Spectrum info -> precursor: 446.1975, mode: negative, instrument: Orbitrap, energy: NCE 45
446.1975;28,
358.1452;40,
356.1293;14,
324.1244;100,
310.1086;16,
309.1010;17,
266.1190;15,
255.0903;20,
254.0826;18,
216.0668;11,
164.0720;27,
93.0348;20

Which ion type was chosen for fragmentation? [M-H]-
Candidate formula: C27H29NO5
Structure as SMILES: CCOc1ccc(C2C(C(=O)OC)=C(C)NC3=C2C(=O)CC(c2ccc(OC)cc2)C3)cc1
